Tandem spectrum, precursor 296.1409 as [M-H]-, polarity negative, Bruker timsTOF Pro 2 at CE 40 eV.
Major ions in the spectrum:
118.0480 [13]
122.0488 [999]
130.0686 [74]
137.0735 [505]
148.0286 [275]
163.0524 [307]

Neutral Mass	297.1477
Precursor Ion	C17H18N3O2-
Fragments	163.0524 C8H7N2O2-; 148.0286 C7H4N2O2-; 137.0735 C7H9N2O-; 130.0686 C9H8N-; 122.0488 C6H6N2O-
Formula	C17H19N3O2
Rdbe	10
Groups	urea, benzene ring, pyridine
Smiles	Cc1cc(=O)n(C)cc1NC(=O)N1CCc2ccccc2C1
